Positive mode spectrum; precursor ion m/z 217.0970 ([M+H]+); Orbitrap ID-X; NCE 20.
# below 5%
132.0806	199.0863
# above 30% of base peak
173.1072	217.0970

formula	C12H12N2O2
fragments	173.1072 C11H13N2+
neutral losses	CO2 (carbon dioxide) to 173.1072
smiles	Cc1cc(C(=O)O)c(C)n1-c1cccnc1
